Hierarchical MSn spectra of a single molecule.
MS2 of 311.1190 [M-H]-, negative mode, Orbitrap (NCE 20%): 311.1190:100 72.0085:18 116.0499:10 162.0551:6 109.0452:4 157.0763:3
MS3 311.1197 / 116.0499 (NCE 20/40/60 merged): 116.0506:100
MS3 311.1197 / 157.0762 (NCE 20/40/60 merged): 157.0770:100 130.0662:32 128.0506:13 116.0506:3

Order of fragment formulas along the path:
C18H16FN2O2-, minus C10H10FNO2 gives C8H6N-
C18H16FN2O2-, minus C8H7FO2 gives C10H9N2-
{"formula": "C18H17FN2O2", "name": "N-(2-fluorobenzyl)tryptophan", "smiles": "O=C(O)C(Cc1c[nH]c2ccccc12)NCc1ccccc1F"}
